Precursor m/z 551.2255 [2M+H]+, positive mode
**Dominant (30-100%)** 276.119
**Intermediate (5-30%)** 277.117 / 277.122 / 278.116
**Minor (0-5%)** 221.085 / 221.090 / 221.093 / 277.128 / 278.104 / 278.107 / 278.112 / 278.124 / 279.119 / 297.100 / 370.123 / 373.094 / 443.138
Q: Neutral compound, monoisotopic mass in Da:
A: 275.1092
Q: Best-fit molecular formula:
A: C14H17N3OS
Q: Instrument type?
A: Bruker timsTOF Pro 2
Q: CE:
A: 20 eV
